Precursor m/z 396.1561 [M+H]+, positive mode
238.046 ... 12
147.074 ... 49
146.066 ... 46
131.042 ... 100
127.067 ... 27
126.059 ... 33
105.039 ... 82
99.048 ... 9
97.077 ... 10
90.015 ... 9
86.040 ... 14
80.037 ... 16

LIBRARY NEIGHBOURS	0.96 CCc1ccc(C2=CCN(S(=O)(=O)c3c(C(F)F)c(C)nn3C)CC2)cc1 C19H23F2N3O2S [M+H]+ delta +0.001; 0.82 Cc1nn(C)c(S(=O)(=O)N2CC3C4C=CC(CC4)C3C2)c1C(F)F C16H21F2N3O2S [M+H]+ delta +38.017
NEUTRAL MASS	395.1479
FORMULA	C19H23F2N3O2S
FRAGMENTS	147.074 C6H9F2N2+, 131.042 C5H5F2N2+, 127.067 C6H8FN2+, 97.077 C5H9N2+
GROUPS	sulfonamide, benzene ring, pyrazole
SMILES	Cc1cc(C)cc(C2=CCN(S(=O)(=O)c3c(C(F)F)c(C)nn3C)CC2)c1
INSTRUMENT	Bruker timsTOF Pro 2
COLLISION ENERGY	60 eV
CCS	189.5
